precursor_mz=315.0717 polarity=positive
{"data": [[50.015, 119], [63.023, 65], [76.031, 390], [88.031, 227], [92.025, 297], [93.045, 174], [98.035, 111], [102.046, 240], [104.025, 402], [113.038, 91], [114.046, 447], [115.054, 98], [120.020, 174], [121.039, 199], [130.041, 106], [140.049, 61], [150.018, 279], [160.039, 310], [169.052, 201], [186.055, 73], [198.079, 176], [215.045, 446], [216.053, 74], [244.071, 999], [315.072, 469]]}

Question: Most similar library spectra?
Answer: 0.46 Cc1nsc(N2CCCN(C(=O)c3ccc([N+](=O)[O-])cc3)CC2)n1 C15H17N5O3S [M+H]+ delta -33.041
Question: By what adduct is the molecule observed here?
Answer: [M+H]+
Question: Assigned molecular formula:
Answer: C14H10N4O5
Question: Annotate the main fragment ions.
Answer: 244.071 C12H10N3O3+, 215.045 C11H7N2O3+, 169.052 C11H7NO+, 160.039 C9H6NO2+, 121.039 C6H5N2O+, 114.046 C9H6+, 92.025 C6H4O+, 76.031 C6H4+
Question: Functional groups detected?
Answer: imide, nitro, urea, benzene ring, furan
Question: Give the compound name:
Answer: dantrolene
Question: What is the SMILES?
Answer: O=C1CN(N=Cc2ccc(-c3ccc([N+](=O)[O-])cc3)o2)C(=O)N1
Question: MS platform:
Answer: Orbitrap ID-X, MSn scans merged into one pseudo-MS2
Question: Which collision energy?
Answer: merged NCE 20/30/40/60
